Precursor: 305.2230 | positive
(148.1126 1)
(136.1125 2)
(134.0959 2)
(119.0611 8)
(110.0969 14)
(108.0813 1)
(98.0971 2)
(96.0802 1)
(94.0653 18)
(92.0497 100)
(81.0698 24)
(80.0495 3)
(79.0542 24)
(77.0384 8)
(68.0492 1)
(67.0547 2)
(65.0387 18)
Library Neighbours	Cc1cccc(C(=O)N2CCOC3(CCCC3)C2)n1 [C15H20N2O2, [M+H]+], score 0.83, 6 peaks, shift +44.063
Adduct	[M+H]+
Neutral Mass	304.2151
Candidate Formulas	C11H28N8S (-0.1 ppm), C18H28N2O2 (+2.1 ppm), C16H33O3P (-3.3 ppm), C13H29ClN6 (+4.9 ppm), C15H32N2O2S (-9.0 ppm); 9 CHNOPSFCl formulas within 10 ppm
Formula	C18H28N2O2
Smiles	OC1(CN(Cc2cccnc2)CC2(O)CCCC2)CCCC1
Instrument	Bruker timsTOF Pro 2
Collision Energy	60 eV
Ccs	172.7
